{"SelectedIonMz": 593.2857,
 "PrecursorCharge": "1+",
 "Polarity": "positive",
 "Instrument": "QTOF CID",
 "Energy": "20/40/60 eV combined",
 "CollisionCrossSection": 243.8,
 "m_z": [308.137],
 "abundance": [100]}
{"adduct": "[2M+Na]+", "neutral_mass": "285.1477", "formula": "C16H19N3O2"}
